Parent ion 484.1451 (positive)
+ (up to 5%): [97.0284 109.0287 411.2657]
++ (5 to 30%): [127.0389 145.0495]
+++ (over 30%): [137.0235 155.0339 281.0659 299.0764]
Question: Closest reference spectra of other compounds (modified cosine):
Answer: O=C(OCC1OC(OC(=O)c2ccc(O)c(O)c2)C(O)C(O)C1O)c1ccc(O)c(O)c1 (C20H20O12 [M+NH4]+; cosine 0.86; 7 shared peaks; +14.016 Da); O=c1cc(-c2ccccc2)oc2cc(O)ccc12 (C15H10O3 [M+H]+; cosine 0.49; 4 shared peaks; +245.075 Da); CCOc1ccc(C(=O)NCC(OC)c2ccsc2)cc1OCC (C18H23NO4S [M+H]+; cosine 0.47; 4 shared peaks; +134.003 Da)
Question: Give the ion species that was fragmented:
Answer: [M+NH4]+
Question: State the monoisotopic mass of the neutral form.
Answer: 466.1111
Question: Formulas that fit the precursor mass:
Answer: C21H22O12 (+0.3 ppm), C23H22ClF3N2OS (+4.1 ppm), C22H30Cl2F2S2 (-4.6 ppm); 197 CHNOPSFCl formulas within 5 ppm
Question: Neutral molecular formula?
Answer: C21H22O12
Question: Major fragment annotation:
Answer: 299.0764 C13H15O8+, 281.0659 C13H13O7+, 155.0339 C7H7O4+, 145.0495 C6H9O4+, 137.0235 C7H5O3+, 127.0389 C6H7O3+, 97.0284 C5H5O2+
Question: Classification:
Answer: Tannins / Hydrolyzable tannins
Question: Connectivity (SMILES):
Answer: COc1cc(C(=O)O)ccc1OC1OC(COC(=O)c2ccc(O)c(O)c2)C(O)C(O)C1O
Question: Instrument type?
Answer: Orbitrap ID-X
Question: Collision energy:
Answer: NCE 20%
